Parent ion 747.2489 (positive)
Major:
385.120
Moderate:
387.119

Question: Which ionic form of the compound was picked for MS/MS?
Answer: [2M+Na]+
Question: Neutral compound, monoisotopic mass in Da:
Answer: 362.1300
Question: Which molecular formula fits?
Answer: C18H22N2O4S
Question: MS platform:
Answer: Bruker timsTOF Pro 2
Question: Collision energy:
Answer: 40 eV
Question: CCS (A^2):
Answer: 265.4
